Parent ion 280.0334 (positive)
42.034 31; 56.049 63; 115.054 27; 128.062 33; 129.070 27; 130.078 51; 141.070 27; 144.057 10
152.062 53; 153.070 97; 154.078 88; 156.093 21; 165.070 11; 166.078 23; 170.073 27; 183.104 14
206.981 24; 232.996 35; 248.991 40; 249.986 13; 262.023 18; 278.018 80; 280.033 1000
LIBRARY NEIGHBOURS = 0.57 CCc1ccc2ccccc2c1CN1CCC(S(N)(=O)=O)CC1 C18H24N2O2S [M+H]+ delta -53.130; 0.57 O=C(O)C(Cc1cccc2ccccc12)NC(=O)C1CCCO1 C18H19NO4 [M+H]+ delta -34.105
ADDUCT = [M+H]+
FORMULA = C13H14BrNO
SMILES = O=C1c2cc(Br)ccc2CC12CCNCC2
INSTRUMENT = Orbitrap ID-X, MSn scans merged into one pseudo-MS2
COLLISION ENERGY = merged NCE 20/40/60
